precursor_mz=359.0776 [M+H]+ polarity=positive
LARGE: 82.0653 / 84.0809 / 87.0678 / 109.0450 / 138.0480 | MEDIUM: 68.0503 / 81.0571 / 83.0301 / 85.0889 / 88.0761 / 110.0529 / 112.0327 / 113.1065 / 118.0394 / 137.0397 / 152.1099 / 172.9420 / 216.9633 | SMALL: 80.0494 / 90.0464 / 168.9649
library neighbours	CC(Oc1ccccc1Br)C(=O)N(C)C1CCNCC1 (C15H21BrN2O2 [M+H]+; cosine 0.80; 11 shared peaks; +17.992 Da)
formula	C15H20BrFN2O2
fragments	138.0480 C8H7FO+, 109.0450 C7H6F+, 87.0678 C4H9NO+, 84.0809 C5H10N+, 82.0653 C5H8N+
smiles	c1(OC(C)C(=O)N(C)C2CCNCC2)ccc(F)cc1Br
instrument	Bruker timsTOF Pro 2
collision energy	60 eV
ccs	174.1
